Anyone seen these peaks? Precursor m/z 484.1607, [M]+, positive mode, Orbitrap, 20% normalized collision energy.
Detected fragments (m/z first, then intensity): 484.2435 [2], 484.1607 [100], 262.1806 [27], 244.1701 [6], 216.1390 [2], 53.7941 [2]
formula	C26H30NO4S2+
fragments	262.1806 C16H24NO2+, 244.1701 C16H22NO+
smiles	c1cccc(OCCC[N+]23CCC(CC2)C(OC(=O)C(O)(c2cccs2)c2cccs2)C3)c1
name	Aclidinium
